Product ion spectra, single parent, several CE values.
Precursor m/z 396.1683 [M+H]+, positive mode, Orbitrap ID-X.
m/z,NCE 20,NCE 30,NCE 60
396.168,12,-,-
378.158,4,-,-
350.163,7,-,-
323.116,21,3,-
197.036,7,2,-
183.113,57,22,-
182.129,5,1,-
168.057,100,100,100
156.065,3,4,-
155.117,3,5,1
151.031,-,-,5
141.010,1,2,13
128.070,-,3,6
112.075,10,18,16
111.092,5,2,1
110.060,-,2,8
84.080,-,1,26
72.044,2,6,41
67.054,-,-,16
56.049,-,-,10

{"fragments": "323.116 C16H20ClN2O3+, 183.113 C9H15N2O2+, 168.057 C9H11ClN+, 141.010 C7H6ClO+, 112.075 C6H10NO+, 84.080 C5H10N+, 72.044 C3H6NO+, 67.054 C5H7+", "formula": "C19H26ClN3O4", "smiles": "CCC(NC(=O)C1CCN(C(=O)N(C)C)CC1)(C(=O)O)c1ccc(Cl)cc1"}
